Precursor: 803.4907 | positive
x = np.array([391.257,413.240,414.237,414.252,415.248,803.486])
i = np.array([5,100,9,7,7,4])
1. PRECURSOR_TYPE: [2M+Na]+
2. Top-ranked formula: C22H34N2O4
3. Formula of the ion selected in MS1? C44H68N4NaO8+
4. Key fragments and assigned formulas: 413.240 C22H34N2NaO4+
5. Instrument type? Bruker timsTOF Pro 2
6. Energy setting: 20 eV
7. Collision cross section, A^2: 288.4
